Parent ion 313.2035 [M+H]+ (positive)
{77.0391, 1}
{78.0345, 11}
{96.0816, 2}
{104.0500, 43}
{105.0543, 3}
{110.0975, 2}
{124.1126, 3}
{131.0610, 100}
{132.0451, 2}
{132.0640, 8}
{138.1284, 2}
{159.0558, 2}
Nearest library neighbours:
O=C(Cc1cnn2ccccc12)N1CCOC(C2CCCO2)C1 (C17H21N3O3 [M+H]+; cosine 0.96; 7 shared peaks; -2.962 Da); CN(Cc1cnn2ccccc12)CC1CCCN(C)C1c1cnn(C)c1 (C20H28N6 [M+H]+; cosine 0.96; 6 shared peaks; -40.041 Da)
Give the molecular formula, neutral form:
C18H24N4O
Fragmentation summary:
131.0610 C8H7N2+, 124.1126 C8H14N+, 104.0500 C7H6N+, 78.0345 C5H4N+
Which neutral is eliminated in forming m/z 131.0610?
C10H18N2O
Which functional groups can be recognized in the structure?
amide; secondary amine; pyridine; piperidine; pyrrolidine; pyrazole
Can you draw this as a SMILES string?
O=C(Cc1cnn2ccccc12)N1CCCC(C2CCCN2)C1
Which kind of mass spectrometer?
Bruker timsTOF Pro 2
CE:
60 eV
Collision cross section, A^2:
167.9
